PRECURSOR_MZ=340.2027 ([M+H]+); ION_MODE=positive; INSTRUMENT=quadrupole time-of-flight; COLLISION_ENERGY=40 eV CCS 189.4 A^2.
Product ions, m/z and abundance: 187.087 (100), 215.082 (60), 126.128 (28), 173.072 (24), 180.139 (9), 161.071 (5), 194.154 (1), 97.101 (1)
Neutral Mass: 339.1947
Precursor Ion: C20H26N3O2+
Fragments: 215.082 C12H11N2O2+; 187.087 C11H11N2O+; 180.139 C11H18NO+; 173.072 C10H9N2O+; 126.128 C8H16N+
Formula: C20H25N3O2
Rdbe: 10
Groups: amide, benzene ring, pyrrolidine, pyrimidine
Smiles: O=C(CCCc1nc2ccccc2c(=O)[nH]1)N1CCC(CC2CC2)C1
